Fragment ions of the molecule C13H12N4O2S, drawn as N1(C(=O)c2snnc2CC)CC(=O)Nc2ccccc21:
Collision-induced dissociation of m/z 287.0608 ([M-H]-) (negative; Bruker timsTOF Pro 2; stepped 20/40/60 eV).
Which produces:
	[117.0460, 22] "C7H5N2-"
	[141.0458, 16]
	[145.0412, 100] "C8H5N2O-"
	[183.0569, 11]
	[199.0878, 73]
	[201.0134, 25] "C10H5N2OS-"
	[215.0290, 30] "C11H7N2OS-"
	[230.0159, 21] "C11H6N2O2S-"
	[231.0236, 23]
	[244.0314, 13] "C12H8N2O2S-"
	[259.0553, 51] "C13H11N2O2S-"
	[287.0610, 25] "C13H11N4O2S-"
CCS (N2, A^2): 160.4
